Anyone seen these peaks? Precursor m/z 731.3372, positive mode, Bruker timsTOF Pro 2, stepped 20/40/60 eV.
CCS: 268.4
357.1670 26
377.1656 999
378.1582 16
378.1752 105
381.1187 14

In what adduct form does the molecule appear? [2M+Na]+. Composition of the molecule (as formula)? C18H24F2N2O3.
